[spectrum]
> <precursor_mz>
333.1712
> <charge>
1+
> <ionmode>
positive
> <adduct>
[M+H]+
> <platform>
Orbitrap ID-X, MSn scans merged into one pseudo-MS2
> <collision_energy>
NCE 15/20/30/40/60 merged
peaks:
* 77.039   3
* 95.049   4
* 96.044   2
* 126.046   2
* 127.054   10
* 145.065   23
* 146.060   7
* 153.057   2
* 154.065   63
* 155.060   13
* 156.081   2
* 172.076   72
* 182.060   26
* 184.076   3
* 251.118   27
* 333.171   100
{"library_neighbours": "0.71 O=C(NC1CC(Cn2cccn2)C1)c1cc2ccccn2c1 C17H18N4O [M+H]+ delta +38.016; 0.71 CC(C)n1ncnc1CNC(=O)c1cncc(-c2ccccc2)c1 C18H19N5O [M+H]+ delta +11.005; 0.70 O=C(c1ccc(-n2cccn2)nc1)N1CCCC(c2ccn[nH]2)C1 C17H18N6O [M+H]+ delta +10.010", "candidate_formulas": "C20H20N4O (+0.6 ppm), C10H18F2N10O (+1.8 ppm), C17H21FN4O2 (-2.8 ppm), C19H24O5 (+4.7 ppm); 23 CHNOPSFCl formulas within 5 ppm", "formula": "C20H20N4O", "smiles": "n1cc(C(=O)N2CCC(n3cc(C)cn3)C2)cc(-c2ccccc2)c1"}
